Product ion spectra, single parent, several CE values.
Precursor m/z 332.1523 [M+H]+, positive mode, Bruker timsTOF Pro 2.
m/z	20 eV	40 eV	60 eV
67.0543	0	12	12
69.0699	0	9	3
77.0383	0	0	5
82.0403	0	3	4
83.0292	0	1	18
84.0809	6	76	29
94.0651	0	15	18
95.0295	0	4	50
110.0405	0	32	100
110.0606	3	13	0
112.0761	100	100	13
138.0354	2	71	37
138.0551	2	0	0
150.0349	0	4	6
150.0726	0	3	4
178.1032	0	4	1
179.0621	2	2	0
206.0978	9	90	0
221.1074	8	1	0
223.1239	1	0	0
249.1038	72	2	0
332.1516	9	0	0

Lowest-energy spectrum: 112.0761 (C6H10NO+) on top. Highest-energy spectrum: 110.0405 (C6H5FN+) on top.
- MS2 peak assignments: 249.1038 C13H14FN2O2+; 206.0978 C12H13FNO+; 138.0354 C7H5FNO+; 112.0761 C6H10NO+; 110.0405 C6H5FN+; 95.0295 C6H4F+; 94.0651 C6H8N+; 84.0809 C5H10N+
- What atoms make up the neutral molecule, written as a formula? C16H18FN5O2
- Any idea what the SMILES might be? O=C(Nc1cccc(F)c1)C1CCN(C(=O)Nc2cn[nH]c2)CC1
